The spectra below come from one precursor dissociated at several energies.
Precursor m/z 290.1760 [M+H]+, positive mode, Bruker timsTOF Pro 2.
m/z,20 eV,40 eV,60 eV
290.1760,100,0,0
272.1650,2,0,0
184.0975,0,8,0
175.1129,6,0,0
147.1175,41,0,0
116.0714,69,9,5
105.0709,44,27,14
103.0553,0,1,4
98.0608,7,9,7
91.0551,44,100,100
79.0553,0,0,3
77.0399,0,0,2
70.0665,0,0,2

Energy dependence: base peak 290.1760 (C17H24NO3+) at low CE -> 91.0551 (C7H7+) at high CE.
Assign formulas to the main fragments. 147.1175 C11H15+; 116.0714 C5H10NO2+; 105.0709 C8H9+; 91.0551 C7H7+
Give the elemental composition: C17H23NO3
Structure, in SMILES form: CC(C)C(Cc1ccccc1)C(=O)N1CCC(C(=O)O)C1
